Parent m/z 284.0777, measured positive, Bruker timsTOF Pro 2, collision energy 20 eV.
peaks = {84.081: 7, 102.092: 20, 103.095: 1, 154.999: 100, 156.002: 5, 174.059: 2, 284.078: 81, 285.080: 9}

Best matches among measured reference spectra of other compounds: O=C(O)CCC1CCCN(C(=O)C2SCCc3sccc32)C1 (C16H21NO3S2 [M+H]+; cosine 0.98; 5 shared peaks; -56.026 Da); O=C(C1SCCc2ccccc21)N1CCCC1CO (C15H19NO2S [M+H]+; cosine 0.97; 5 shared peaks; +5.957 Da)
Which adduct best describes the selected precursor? [M+H]+
What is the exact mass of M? 283.0701
Possible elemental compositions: C13H17NO2S2 (+1.2 ppm), C8H9F4N5O2 (+4.2 ppm), C8H18ClN5S2 (+4.3 ppm), C12H13NO7 (+4.3 ppm); 32 CHNOPSFCl formulas within 10 ppm
Top-ranked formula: C13H17NO2S2
Candidate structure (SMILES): O=C(C1SCCc2sccc21)N1CCCC(O)C1
